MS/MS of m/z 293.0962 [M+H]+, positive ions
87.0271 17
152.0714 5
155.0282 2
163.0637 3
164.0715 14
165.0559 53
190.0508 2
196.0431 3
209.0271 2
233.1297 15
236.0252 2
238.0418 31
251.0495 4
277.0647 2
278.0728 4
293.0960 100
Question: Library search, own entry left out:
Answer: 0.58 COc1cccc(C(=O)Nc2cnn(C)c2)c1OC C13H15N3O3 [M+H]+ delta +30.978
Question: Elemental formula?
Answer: C14H16N2O3S
Question: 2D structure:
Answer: C(Sc1nnc(-c2ccc(OC)c(OC)c2)o1)C(=C)C
Question: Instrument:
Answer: Bruker timsTOF Pro 2
Question: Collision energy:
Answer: 20 eV
Question: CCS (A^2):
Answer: 169.3
